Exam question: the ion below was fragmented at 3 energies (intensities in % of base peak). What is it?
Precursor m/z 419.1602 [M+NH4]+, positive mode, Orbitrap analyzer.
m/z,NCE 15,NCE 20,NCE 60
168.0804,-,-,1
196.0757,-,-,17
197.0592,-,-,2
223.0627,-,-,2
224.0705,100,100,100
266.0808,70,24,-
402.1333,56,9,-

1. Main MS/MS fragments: 402.1333 C24H20NO5+; 266.0808 C16H12NO3+; 224.0705 C14H10NO2+; 196.0757 C13H10NO+
2. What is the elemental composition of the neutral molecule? C24H19NO5
3. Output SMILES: CC(=O)Oc1ccc(C2(c3ccc(OC(C)=O)cc3)C(=O)Nc3ccccc32)cc1
4. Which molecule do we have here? Oxyphenisatin acetate
